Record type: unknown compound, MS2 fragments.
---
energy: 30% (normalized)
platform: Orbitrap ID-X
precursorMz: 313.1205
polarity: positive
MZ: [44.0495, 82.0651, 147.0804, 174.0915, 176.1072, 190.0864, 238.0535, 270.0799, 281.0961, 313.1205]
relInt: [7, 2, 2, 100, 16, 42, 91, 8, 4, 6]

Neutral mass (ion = [M+H]+): 313.1205 - 1.0073 = 312.1132 Da.
5 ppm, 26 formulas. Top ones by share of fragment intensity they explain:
C8H21N6O3PS -0.4 ppm, 95%
C14H20N2O4S -3.7 ppm, 100%
C12H14F2N6O2 -4.5 ppm, 100%
Fragment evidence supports C14H20N2O4S and C12H14F2N6O2 equally; accepted formula C14H20N2O4S at -3.7 ppm with RDBE 6.
Annotated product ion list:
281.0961 C13H17N2O3S+, loss of methanol (CH4O)
270.0799 C12H16NO4S+, loss of C2H5N
238.0535 C11H12NO3S+, loss of C3H9NO
176.1072 C11H14NO+, loss of C3H7NO3S
174.0915 C11H12NO+, loss of C3H9NO3S
44.0495 C2H6N+, loss of C12H15NO4S
Structural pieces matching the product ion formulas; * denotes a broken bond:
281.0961 *CCNS(=O)(=O)c1ccc(N2CCCCC2=O)cc1
238.0535 *S(=O)(=O)c1ccc(N2CCCCC2=O)cc1
176.1072 *c1ccc(N2CCCCC2=O)cc1
174.0915 *c1ccc(N2CCCCC2=O)cc1
The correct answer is N-(2-methoxyethyl)-4-(2-oxo-1-piperidinyl)benzenesulfonamide, C14H20N2O4S, SMILES COCCNS(=O)(=O)c1ccc(N2CCCCC2=O)cc1.
